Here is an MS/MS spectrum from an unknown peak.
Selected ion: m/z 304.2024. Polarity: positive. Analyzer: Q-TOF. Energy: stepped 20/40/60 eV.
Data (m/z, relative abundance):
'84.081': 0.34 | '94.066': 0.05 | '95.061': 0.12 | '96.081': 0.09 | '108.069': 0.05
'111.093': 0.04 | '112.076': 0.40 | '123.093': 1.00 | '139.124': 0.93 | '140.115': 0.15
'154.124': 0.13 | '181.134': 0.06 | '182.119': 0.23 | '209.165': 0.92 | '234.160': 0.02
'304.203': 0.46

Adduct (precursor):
[M+H]+
Which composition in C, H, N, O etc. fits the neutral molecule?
C17H25N3O2
Annotated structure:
CCCC(=O)N1CCCC(C(=O)N(CC)c2ccncc2)C1
